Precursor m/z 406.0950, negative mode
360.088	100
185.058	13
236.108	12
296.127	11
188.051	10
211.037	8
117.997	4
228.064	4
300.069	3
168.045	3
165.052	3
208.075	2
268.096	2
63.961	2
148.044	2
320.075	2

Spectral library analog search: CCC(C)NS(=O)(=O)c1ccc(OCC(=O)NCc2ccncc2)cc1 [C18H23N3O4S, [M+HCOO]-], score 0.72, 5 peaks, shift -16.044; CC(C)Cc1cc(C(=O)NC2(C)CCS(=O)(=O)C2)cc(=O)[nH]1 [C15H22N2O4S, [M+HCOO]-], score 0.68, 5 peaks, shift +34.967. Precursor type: [M+HCOO]-. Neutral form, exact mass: 361.0959. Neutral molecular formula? C16H18F3NO3S. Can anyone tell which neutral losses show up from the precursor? CH2O2 (formic acid from the adduct) to 360.088. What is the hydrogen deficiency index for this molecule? 7. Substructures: amide; sulfone; benzene ring; trifluoromethyl. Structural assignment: O=C(NC1CCS(=O)(=O)CC1)C1CC1c1ccccc1C(F)(F)F. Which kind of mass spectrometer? Bruker timsTOF Pro 2. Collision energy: 40 eV. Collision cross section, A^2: 190.1.
